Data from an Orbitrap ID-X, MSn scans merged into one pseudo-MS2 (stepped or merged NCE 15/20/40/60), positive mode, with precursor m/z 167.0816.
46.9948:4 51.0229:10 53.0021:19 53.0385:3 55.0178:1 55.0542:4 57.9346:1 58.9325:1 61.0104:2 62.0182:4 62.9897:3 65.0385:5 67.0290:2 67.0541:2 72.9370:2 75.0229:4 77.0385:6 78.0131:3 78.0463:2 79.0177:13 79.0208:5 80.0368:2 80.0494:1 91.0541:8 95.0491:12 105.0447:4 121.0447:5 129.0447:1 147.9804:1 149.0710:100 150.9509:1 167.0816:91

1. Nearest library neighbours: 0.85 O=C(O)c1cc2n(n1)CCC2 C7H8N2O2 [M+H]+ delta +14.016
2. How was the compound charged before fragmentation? [M+H]+
3. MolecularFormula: C8H10N2O2
4. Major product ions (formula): 149.0710 C8H9N2O+; 105.0447 C6H5N2+; 55.0542 C4H7+; 53.0385 C4H5+
5. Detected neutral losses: H2O (water) to 149.0710
6. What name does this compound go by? 4,5,6,7-Tetrahydropyrazolo[1,5-a]pyridine-2-carboxylic acid
7. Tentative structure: O=C(O)c1cc2n(n1)CCCC2
